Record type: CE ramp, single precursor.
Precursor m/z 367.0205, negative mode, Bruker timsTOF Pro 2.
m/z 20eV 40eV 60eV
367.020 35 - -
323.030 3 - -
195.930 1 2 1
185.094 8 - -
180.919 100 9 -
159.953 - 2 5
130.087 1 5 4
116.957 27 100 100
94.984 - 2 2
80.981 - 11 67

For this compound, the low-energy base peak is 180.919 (C4H2ClO2S2-) and the high-energy base peak is 116.957 (C4H2ClS-).
ADDUCT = [M-H]-
FRAGMENTS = 180.919 C4H2ClO2S2-; 116.957 C4H2ClS-; 80.981 C4HS-
FORMULA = C12H17ClN2O5S2
SMILES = C(NS(=O)(=O)c1ccc(Cl)s1)C(=O)NC(CCCC)C(=O)O
NAME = (2S)-2-[2-(5-chlorothiophene-2-sulfonamido)acetamido]hexanoic acid
